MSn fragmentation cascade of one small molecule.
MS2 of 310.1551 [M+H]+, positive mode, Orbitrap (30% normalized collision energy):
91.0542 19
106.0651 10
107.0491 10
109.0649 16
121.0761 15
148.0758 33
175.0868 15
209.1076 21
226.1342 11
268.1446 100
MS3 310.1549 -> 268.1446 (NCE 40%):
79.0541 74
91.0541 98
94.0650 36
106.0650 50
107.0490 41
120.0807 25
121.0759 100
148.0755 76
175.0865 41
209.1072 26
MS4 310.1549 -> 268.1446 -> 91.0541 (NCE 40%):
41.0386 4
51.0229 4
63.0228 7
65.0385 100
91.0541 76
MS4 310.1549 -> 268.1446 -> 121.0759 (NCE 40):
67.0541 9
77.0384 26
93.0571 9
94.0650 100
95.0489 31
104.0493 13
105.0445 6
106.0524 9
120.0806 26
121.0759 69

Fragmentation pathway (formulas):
C18H20N3O2+ -(C2H2O)-> C16H18N3O+ -(C9H11N3O)-> C7H7+
C18H20N3O2+ -(C2H2O)-> C16H18N3O+ -(C9H9NO)-> C7H9N2+
Question: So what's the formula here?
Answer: C18H19N3O2
Question: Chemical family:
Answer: Organoheterocyclic compounds / Azobenzenes
Question: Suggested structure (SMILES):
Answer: CC(=O)N(C(C)=O)c1ccc(N=Nc2ccccc2C)cc1C
Question: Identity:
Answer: Diacetazotol
